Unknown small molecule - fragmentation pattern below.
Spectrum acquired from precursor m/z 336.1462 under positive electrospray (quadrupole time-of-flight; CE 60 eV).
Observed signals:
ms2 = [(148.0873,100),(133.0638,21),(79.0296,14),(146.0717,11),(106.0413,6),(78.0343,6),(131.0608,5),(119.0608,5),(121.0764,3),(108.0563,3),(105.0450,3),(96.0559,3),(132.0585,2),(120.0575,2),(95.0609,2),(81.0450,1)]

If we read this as [M+H]+, the neutral should be 336.1462 - 1.0073 = 335.1389 Da.
Entry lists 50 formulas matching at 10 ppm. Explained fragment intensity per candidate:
C15H18FN5O3 -1.3 ppm, 100%
C9H19FN9O2P +1.8 ppm, 100%
C18H17N5O2 +2.1 ppm, 99%
C16H22N3O3P -2.8 ppm, 99%
Tied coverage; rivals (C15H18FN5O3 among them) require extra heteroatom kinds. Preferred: C18H17N5O2, +2.1 ppm, RDBE 13.
The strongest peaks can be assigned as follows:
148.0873 C8H10N3+, loss of C10H8N2O2
146.0717 C8H8N3+, loss of C10H10N2O2
131.0608 C8H7N2+, loss of C10H11N3O2
121.0764 C7H9N2+, loss of C11H9N3O2
119.0608 C7H7N2+, loss of C11H11N3O2
108.0563 C5H6N3+, loss of C13H12N2O2
106.0413 C5H4N3+, loss of C13H14N2O2
79.0296 C4H3N2+, loss of C14H15N3O2
Annotated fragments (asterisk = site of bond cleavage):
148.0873 *C1CCCN1c1ncccn1
146.0717 *C1CCCN1c1ncccn1
108.0563 *CN(*)c1ncccn1
106.0413 *CN(*)c1ncccn1
We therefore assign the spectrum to c1cnc(N2CCCC2c2nc(-c3ccc4c(c3)CCO4)no2)nc1, a compound of formula C18H17N5O2.
